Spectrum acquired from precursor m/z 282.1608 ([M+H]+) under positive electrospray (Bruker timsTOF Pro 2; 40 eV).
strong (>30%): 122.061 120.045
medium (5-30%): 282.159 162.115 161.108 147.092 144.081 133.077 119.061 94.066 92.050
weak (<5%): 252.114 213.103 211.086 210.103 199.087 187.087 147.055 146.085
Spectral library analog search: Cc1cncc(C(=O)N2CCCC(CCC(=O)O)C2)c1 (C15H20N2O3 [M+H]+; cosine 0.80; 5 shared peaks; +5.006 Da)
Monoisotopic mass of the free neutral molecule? 281.1528
Deduce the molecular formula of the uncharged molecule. C17H19N3O
Can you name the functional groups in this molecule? amide; aniline nitrogen; benzene ring; pyridine
Q: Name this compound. 4-methyl-1-(6-methylpyridine-3-carbonyl)-2,3,4,5-tetrahydro-1H-1,5-benzodiazepine
Canonical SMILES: c1ccc2c(c1)N(C(=O)c1ccc(C)nc1)CCC(C)N2
